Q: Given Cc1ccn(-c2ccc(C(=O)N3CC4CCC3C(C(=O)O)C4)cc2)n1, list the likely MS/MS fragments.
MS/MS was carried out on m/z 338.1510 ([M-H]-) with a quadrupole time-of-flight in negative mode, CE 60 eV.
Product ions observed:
{"productMz": [81.0461, 90.0348, 142.0535, 157.0770], "intensity": [31, 4, 100, 47]}
CCS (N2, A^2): 195.3
